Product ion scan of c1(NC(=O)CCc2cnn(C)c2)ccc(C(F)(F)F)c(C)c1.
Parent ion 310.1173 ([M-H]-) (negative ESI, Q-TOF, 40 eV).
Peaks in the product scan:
LARGE, above 30% of base peak: [134.041 [C8H5FN-],270.105 [C15H13FN3O-]]
MEDIUM, 5-30%: [154.047 [C8H6F2N-],174.054 [C8H7F3N-],214.049 [C10H7F3NO-],310.117 [C15H15F3N3O-]]
SMALL, below 5%: [250.099 [C15H12N3O-],290.111 [C15H14F2N3O-]]
